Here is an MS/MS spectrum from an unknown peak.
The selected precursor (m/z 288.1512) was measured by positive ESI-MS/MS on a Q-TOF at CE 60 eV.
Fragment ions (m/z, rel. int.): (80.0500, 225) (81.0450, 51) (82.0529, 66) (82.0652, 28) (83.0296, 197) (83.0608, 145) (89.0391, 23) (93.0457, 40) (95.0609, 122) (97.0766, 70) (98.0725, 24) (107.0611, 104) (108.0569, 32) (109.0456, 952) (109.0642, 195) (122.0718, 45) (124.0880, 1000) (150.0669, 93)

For [M+H]+ the neutral molecule weighs 288.1512 - 1.0073 = 287.1439.
formula_candidates=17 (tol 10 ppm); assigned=C16H18FN3O; error=+1.9 ppm; rdbe=9
Subformula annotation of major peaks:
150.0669 C7H8N3O+, loss of C9H11F
109.0456 C7H6F+, loss of C9H13N3O; fluorobenzyl
95.0609 C5H7N2+, loss of C11H12FNO
83.0608 C4H7N2+, loss of C12H12FNO
82.0529 C4H6N2+, loss of C12H13FNO
Match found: C16H18FN3O / Cn1nc(C2CCC2)cc1NC(=O)Cc1cccc(F)c1
